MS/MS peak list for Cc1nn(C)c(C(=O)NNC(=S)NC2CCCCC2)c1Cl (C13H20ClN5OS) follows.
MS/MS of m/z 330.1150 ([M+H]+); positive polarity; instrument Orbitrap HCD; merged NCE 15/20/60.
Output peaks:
55.0540:13
59.0238:3
59.9900:3
83.0851:14
131.0367:50
142.0682:4
144.0321:3
157.0162:2
189.0538:100
330.1124:4
